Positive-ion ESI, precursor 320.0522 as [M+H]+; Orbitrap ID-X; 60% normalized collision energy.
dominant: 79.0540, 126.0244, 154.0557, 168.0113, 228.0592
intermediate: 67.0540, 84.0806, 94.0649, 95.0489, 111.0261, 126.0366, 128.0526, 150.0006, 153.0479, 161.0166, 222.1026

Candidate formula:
C14H13N3O2S2
Functional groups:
sulfonamide; benzene ring; thiazole
SMILES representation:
C1CCc2nc(NC3=NS(=O)(=O)c4ccccc43)sc2C1
